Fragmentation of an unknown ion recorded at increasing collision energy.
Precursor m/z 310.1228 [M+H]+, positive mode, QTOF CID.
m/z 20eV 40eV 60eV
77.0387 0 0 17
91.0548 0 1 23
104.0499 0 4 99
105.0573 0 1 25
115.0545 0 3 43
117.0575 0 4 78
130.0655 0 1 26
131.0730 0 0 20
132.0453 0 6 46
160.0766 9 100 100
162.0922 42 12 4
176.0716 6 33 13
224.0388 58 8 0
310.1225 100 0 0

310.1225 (C14H20N3O3S+) rules the low-energy spectrum, and 160.0766 (C10H10NO+) rules the high-energy one.
FRAGMENTS: 224.0388 C10H10NO3S+; 162.0922 C10H12NO+; 160.0766 C10H10NO+; 132.0453 C8H6NO+; 131.0730 C9H9N+; 130.0655 C9H8N+; 117.0575 C8H7N+; 115.0545 C9H7+
FORMULA: C14H19N3O3S
SMILES: NC1CCN(S(=O)(=O)c2ccc(N3CCCC3=O)cc2)C1
